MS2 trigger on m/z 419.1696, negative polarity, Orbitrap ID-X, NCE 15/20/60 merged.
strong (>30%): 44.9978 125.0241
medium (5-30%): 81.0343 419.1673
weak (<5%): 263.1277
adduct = [M+HCOO]-
neutral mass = 374.1729
candidate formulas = C15H19FN10O (-3.6 ppm), C13H27FN2O9 (+3.6 ppm), C21H26O6 (-4.1 ppm); 38 CHNOPSFCl formulas within 5 ppm
formula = C21H26O6
class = Naphthofurans
np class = Terpenoids > Sesquiterpenoids > Drimane sesquiterpenoids
smiles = CC1(C)CCCC2(C)C1C(OC(=O)C=CC=CC=O)C=C1COC(=O)C12O
name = Ustusolate e
main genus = Aspergillus
